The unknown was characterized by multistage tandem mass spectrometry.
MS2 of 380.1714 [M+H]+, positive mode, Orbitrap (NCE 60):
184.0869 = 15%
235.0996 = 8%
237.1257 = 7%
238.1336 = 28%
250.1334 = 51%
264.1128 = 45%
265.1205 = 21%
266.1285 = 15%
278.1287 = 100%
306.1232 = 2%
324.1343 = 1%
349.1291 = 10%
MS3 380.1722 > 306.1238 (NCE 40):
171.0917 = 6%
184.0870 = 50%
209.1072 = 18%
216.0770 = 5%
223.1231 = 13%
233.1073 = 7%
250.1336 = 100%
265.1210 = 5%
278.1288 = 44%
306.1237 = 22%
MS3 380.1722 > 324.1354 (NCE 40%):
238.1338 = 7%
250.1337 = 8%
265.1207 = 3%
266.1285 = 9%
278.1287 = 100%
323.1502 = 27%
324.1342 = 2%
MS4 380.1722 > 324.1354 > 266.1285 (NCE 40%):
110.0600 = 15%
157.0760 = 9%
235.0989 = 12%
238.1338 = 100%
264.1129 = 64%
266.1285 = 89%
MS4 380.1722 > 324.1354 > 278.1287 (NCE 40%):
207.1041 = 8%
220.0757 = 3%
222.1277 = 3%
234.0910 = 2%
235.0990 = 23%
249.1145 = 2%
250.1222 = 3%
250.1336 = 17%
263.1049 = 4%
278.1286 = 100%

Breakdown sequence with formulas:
C20H22N5O3+ -(C2H6N2O)-> C18H16N3O2+
C20H22N5O3+ -(C2H4N2)-> C18H18N3O3+ -(C2H2O2)-> C16H16N3O+
C20H22N5O3+ -(C2H4N2)-> C18H18N3O3+ -(CH2O2)-> C17H16N3O+
Q: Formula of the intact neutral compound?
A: C20H21N5O3
Q: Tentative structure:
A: CNC(=O)NC(=O)Cn1c2c(c(=O)n3nc(-c4cccc(C)c4)cc13)CCC2
